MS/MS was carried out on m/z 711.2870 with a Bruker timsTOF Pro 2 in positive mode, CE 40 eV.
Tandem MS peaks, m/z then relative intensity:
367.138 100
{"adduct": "[2M+Na]+", "formula": "C17H20N4O4", "rdbe": "10"}
